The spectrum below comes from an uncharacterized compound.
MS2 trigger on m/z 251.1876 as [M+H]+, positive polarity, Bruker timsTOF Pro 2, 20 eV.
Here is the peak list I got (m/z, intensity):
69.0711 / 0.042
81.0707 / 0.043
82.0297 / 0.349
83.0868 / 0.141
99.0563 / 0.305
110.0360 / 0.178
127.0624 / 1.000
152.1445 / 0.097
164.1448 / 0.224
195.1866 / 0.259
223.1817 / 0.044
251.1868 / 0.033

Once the [M+H]+ adduct is accounted for, M = 251.1876 - 1.0073 = 250.1803 Da.
There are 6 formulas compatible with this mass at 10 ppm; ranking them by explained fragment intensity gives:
C13H22N4O +3.8 ppm, 93%
C10H23FN4O2 -0.7 ppm, 8%
C11H27N2O2P -2.8 ppm, 0%
C12H27ClN2O -3.5 ppm, 0%
C12H26O5 +9.2 ppm, 0%
C13H22N4O is favoured by the fragmentation data (+3.8 ppm; RDBE 5).
Given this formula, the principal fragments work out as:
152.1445 C10H18N+, loss of C3H5N3O
127.0624 C4H7N4O+, loss of C9H16
110.0360 C4H4N3O+, loss of C9H19N
83.0868 C6H11+, loss of C7H12N4O
82.0297 C4H4NO+, loss of C9H19N3
81.0707 C6H9+, loss of C7H14N4O
69.0711 C5H9+, loss of C8H14N4O
Result: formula C13H22N4O, SMILES CCCCC1CCCC1NC(=O)c1cn(C)nn1
Positional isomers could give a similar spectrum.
